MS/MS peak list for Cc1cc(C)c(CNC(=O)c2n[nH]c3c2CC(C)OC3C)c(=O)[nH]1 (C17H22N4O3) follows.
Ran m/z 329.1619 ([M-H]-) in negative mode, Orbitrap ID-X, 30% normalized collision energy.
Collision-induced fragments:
Intense: 194.0936
Moderate: 41.9981 / 150.0671 / 206.0938
Faint: 122.0609
